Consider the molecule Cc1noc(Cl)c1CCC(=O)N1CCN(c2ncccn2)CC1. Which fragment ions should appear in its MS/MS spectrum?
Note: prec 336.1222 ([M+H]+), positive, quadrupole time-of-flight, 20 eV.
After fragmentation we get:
[122.072,0.06]; [148.088,0.04] C8H10N3+; [149.084,0.03]; [165.115,0.28]; [231.125,0.02]; [258.136,0.08] C13H16N5O+; [272.152,0.27] C14H18N5O+; [300.147,0.16] C15H18N5O2+; [336.123,1.00] C15H19ClN5O2+
